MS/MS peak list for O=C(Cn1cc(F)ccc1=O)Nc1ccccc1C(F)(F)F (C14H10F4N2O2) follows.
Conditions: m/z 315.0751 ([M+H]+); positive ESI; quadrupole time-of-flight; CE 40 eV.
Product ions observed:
126.0353 100 C6H5FNO+
98.0412 71
154.0309 46 C7H5FNO2+
96.0251 10
CCS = 232.9
